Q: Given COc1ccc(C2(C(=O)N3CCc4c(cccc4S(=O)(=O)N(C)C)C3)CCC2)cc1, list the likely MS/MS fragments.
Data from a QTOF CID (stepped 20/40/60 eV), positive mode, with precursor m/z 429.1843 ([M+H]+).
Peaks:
91.055(6) (C7H7+)
103.055(3) (C8H7+)
105.071(3) (C8H9+)
115.055(3) (C9H7+)
117.070(3) (C9H9+)
121.066(3) (C8H9O+)
130.067(3)
133.066(13) (C9H9O+)
135.081(13) (C9H11O+)
146.066(2)
147.081(44) (C10H11O+)
161.097(12) (C11H13O+)
170.097(2) (C12H12N+)
189.092(13) (C12H13O2+)
239.086(7)
373.159(4) (C20H25N2O3S+)
401.157(6) (C21H25N2O4S+)
429.186(100) (C23H29N2O4S+)
Ion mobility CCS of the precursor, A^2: 199.1
